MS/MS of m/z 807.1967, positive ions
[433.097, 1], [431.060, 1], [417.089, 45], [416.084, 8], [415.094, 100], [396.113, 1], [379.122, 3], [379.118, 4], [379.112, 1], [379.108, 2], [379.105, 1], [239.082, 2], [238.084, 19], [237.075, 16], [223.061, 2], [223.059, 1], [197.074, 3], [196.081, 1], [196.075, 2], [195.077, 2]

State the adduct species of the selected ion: [2M+Na]+
Elemental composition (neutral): C21H17ClN4O2
Anyone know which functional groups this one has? amide, benzene ring, aryl chloride
In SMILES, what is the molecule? Cn1cnnc1-c1cccc(NC(=O)COc2ccc(Cl)c3ccccc23)c1
Name: 2-[(4-chloronaphthalen-1-yl)oxy]-N-[3-(4-methyl-4H-1,2,4-triazol-3-yl)phenyl]acetamide
Instrument: Bruker timsTOF Pro 2
Which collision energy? stepped 20/40/60 eV
CCS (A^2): 269.9
